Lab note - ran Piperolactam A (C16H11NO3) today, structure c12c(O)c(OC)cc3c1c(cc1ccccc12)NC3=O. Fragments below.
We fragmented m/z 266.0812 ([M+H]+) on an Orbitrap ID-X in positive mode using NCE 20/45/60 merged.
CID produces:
**Strong (>30%)** 266.0812 [C16H12NO3+] 251.0576 [C15H9NO3+] 167.0731
**Medium (5-30%)** 195.0680 [C13H9NO+] 168.0572
**Weak (<5%)** 223.0630 [C14H9NO2+] 194.0603 [C13H8NO+] 196.0520
